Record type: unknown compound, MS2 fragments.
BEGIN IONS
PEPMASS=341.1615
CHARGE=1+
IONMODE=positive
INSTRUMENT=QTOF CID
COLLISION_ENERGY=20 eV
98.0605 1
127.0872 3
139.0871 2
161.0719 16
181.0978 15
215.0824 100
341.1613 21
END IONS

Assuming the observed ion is [M+H]+, M is 341.1615 - 1.0073 = 340.1542 Da.
Q: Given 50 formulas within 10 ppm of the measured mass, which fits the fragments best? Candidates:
C11H20N10OS 0.0 ppm, 100%
C18H20N4O3 +2.0 ppm, 100%
C13H21ClN8O +4.5 ppm, 100%
C12H21N8O2P +5.0 ppm, 100%
Rather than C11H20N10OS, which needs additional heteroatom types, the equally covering C18H20N4O3 is selected (+2.0 ppm, RDBE 11).
Interpreting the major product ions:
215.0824 C12H11N2O2+, loss of C6H10N2O
181.0978 C9H13N2O2+, loss of C9H8N2O
161.0719 C9H9N2O+, loss of C9H12N2O2
Fragment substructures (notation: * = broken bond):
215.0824 *C(=O)CCn1cnc2c(C)cccc2c1=O
181.0978 *CCC(=O)N(C)Cc1cc(C)on1
161.0719 *n1cnc2c(C)cccc2c1=O
Output: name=N-methyl-N-[(5-methyl-1,2-oxazol-3-yl)methyl]-3-(8-methyl-4-oxo-3,4-dihydroquinazolin-3-yl)propanamide; formula=C18H20N4O3; smiles=Cc1cc(CN(C)C(=O)CCn2cnc3c(C)cccc3c2=O)no1
